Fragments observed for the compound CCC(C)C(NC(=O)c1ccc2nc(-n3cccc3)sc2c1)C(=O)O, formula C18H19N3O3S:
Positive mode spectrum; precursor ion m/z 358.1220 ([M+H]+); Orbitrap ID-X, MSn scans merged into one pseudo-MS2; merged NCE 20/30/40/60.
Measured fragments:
Big peaks (over 30%): m/z 155.060; 199.032; 227.027
Mid-size peaks (5 to 30%): m/z 63.023; 128.049; 132.998; 172.022; 198.025; 200.040; 358.122
Small peaks (up to 5%): m/z 75.023; 77.039; 106.995; 129.045; 203.028; 312.117; 314.132
